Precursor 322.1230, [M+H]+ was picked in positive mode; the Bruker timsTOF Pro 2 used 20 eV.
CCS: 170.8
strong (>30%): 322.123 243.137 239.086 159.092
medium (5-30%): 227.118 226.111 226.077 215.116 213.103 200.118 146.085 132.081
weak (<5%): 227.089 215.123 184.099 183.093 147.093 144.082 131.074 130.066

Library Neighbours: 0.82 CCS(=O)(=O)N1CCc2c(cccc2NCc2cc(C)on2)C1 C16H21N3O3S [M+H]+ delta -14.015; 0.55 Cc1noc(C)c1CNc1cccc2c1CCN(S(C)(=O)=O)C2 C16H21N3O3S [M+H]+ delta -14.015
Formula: C15H19N3O3S
Fragments: 243.137 C14H17N3O+, 239.086 C11H15N2O2S+, 227.118 C14H15N2O+, 226.077 C10H14N2O2S+, 213.103 C13H13N2O+, 159.092 C10H11N2+, 146.085 C9H10N2+, 132.081 C9H10N+
Smiles: Cc1cc(CNc2cccc3c2CCN(S(C)(=O)=O)C3)no1
